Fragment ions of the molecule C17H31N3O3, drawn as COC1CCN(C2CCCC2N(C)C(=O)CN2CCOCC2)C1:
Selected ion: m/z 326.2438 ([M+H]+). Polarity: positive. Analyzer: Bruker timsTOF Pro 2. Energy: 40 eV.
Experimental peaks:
# s (over 30%)
100.0763
# m (5 to 30%)
126.0922	225.1599
CCS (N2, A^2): 179.9
